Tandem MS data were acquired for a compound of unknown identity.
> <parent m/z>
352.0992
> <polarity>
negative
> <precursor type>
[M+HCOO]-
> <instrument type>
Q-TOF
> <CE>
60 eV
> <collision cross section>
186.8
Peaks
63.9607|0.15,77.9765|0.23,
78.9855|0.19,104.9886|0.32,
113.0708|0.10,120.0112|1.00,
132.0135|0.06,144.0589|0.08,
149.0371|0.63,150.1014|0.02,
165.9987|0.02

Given [M+HCOO]-, one obtains M = 352.0992 - 44.9982 = 307.1010 Da.
Q: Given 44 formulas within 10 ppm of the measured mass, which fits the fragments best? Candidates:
C12H14FN7S -1.8 ppm, 100%
C11H21N3O3S2 -4.7 ppm, 100%
C12H19F2N3S2 +7.0 ppm, 100%
Although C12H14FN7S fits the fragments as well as C11H21N3O3S2 does, the formula is C11H21N3O3S2 (-4.7 ppm, RDBE 3).
Fragment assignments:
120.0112 C3H6NO2S-, loss of C9H16N2O3S
104.9886 C2H3NO2S-, loss of C10H19N2O3S
78.9855 CH3O2S-, loss of C11H19N3O3S
77.9765 CH2O2S-, loss of C11H20N3O3S
63.9607 O2S-, loss of C12H22N3O3S
Which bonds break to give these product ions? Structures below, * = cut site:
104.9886 *NCCS(*)(=O)=O
78.9855 *CS(*)(=O)=O
77.9765 *CS(*)(=O)=O
Best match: C=C(C)CNC(=O)NCCS(=O)(=O)N1CCSCC1 [C11H21N3O3S2]
